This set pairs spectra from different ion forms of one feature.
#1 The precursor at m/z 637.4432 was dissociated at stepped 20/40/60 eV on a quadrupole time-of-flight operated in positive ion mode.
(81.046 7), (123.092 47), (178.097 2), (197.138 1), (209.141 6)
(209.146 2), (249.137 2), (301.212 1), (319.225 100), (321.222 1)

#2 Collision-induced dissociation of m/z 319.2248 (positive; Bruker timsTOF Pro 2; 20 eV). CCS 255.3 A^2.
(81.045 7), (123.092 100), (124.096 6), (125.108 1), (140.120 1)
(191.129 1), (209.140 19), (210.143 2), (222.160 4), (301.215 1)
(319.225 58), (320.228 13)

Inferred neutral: 318.2180 from 637.4432 as [2M+H]+, 318.2175 from 319.2248 as [M+H]+
formula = C16H26N6O
fragments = from the [M+H]+ precursor, 222.160 C12H20N3O+; 209.140 C10H17N4O+; 123.092 C7H11N2+; 81.045 C4H5N2+
name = 3-[(4-methyl-4H-1,2,4-triazol-3-yl)methyl]-1-{[1-(propan-2-yl)-1H-imidazol-5-yl]methyl}piperidin-3-ol
smiles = CC(C)n1cncc1CN1CCCC(O)(Cc2nncn2C)C1
